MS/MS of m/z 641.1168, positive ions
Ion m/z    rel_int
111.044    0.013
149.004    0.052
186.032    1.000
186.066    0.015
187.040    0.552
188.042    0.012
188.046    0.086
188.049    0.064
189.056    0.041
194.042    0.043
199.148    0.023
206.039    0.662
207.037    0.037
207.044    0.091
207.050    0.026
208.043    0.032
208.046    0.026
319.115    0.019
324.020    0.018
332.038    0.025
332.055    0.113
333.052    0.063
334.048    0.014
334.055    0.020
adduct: [2M+Na]+
formula: C15H13F2NO2S
groups: amide; benzene ring; aryl fluoride
smiles: O=C(NCCS(=O)c1ccccc1)c1cccc(F)c1F
instrument: Bruker timsTOF Pro 2
collision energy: 60 eV
ccs: 243.9
